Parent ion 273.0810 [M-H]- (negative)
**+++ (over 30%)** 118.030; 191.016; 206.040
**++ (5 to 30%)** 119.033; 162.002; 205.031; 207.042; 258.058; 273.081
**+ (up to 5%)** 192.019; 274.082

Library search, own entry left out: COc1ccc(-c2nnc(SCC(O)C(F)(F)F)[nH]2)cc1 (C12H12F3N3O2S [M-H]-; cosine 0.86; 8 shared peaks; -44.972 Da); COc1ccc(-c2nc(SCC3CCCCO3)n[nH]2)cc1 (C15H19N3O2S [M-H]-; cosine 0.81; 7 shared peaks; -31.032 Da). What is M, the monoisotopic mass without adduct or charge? 274.0888. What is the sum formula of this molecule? C13H14N4OS. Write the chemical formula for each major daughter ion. 258.058 C12H10N4OS-, 206.040 C9H8N3OS-, 191.016 C8H5N3OS-. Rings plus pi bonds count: 9. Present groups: methoxy, nitrile, thioether, benzene ring. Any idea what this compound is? 4-{[5-(4-methoxyphenyl)-4H-1,2,4-triazol-3-yl]sulfanyl}butanenitrile. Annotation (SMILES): COc1ccc(-c2nnc(SCCCC#N)[nH]2)cc1. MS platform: Bruker timsTOF Pro 2. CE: stepped 20/40/60 eV. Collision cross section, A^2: 178.0.
